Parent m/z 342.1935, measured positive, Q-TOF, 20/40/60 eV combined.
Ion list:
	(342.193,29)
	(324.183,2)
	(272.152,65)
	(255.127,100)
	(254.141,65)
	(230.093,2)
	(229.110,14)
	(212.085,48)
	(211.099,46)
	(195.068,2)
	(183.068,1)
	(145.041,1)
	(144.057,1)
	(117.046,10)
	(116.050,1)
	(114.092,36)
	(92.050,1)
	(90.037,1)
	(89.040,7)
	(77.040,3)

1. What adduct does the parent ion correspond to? [M+H]+
2. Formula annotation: C18H23N5O2
3. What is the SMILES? CC(C)C(=O)NCCNC(=O)c1nc(C2CC2)n(-c2ccccc2)n1
